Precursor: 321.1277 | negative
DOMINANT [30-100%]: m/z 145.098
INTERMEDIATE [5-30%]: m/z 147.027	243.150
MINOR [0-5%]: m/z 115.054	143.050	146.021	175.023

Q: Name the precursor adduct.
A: [M-H]-
Q: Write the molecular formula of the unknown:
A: C16H22N2O3S
Q: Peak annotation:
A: 243.150 C15H19N2O-; 147.027 C9H7S-; 146.021 C9H6S-; 145.098 C6H13N2O2-; 143.050 C10H7O-; 115.054 C9H7-
Q: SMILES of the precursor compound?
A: CN(C)CCN(CC(=O)O)C(=O)C1SCCc2ccccc21
Q: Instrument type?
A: Bruker timsTOF Pro 2
Q: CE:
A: 40 eV
Q: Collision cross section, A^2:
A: 180.8
